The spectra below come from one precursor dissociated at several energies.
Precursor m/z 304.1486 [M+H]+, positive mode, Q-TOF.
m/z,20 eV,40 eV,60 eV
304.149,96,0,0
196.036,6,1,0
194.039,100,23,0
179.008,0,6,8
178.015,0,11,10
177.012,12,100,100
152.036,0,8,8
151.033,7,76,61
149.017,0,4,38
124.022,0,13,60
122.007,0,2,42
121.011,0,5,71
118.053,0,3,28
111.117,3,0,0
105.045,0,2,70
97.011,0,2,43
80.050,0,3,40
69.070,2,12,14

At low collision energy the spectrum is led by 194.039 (C8H8N3OS+); at high energy, 177.012 (C8H5N2OS+) takes over.
Fragment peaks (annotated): 194.039 C8H8N3OS+, 177.012 C8H5N2OS+, 151.033 C7H7N2S+, 149.017 C7H5N2S+, 124.022 C6H6NS+, 122.007 C6H4NS+, 80.050 C5H6N+, 69.070 C5H9+
Elemental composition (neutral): C16H21N3OS
Which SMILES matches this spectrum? CC1CCC(NC(=O)c2ccc(-c3cc[nH]n3)s2)C(C)C1
